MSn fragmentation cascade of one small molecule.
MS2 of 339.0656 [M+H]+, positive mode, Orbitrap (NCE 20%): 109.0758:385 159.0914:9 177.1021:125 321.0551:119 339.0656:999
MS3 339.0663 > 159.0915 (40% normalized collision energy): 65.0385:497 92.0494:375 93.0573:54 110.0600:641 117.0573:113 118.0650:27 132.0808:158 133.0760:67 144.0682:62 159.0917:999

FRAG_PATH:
C16H17Cl2N2O2+ -(C6H6Cl2O2)-> C10H11N2+
- Formula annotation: C16H16Cl2N2O2
- Translate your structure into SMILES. Cc1ccc(NC(=O)CCCOc2ccc(Cl)cc2Cl)nc1
- Best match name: 4-(2,4-dichlorophenoxy)-N-(5-methylpyridin-2-yl)butanamide
